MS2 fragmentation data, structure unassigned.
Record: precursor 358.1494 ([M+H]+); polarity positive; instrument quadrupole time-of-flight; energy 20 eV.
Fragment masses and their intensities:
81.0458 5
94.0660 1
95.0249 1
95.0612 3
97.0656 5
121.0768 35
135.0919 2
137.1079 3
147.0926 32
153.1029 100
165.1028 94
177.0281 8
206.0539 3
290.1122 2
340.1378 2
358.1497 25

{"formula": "C15H18F3N5O2", "groups": "amide, pyrazole, trifluoromethyl", "name": "N-{[(2R,3S)-2-(1H-pyrazol-4-yl)oxan-3-yl]methyl}-1-(2,2,2-trifluoroethyl)-1H-pyrazole-5-carboxamide", "smiles": "O=C(NCC1CCCOC1c1cn[nH]c1)c1ccnn1CC(F)(F)F"}
